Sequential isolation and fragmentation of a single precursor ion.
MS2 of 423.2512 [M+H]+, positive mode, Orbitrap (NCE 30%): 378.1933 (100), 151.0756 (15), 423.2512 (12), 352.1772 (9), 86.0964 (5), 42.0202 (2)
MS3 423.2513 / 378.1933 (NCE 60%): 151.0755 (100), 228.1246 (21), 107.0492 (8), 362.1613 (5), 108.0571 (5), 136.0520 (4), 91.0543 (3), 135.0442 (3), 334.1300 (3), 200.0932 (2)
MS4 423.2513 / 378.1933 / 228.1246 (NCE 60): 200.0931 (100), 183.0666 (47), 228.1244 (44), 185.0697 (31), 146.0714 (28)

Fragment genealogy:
C23H31N6O2+, minus C2H7N gives C21H24N5O2+, minus C9H10O2 gives C12H14N5+
1. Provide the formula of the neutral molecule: C23H30N6O2
2. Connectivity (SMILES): COc1ccc(Cc2nc3c4c(C)c(C)n(CCCN(C)C)c4ncn3n2)cc1OC
